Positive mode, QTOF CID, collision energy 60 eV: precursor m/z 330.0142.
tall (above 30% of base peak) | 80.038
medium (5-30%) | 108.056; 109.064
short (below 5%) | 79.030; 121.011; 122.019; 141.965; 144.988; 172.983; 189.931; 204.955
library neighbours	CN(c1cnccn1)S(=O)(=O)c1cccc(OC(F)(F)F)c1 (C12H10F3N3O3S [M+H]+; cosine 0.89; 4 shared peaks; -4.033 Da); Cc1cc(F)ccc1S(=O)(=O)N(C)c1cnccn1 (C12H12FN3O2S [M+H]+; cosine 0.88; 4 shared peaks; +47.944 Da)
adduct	[M+H]+
formula	C12H12ClN3O2S2
precursor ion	C12H13ClN3O2S2+
fragments	121.011 C7H5S+; 108.056 C5H6N3+; 80.038 C4H4N2+; 79.030 C4H3N2+
smiles	CSc1ccc(S(=O)(=O)N(C)c2cnccn2)cc1Cl
